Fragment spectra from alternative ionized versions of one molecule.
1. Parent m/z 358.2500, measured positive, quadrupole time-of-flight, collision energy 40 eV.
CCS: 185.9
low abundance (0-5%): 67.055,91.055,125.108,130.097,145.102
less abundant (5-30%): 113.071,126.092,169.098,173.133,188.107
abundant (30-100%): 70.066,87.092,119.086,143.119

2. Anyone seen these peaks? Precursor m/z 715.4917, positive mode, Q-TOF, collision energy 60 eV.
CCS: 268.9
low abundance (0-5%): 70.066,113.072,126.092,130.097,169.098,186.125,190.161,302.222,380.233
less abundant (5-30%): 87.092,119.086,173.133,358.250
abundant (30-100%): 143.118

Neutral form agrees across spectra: 357.2427 from 358.2500 as [M+H]+; 357.2422 from 715.4917 as [2M+H]+.
1. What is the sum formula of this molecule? C21H31N3O2
2. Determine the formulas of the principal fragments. from the [2M+H]+ precursor, 358.250 C21H32N3O2+; 173.133 C13H17+; 143.118 C7H15N2O+; 119.086 C9H11+; 87.092 C4H11N2+
3. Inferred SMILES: CCC(=O)N1CCC(NC(=O)NCC2(c3ccc(C)c(C)c3)CCC2)C1
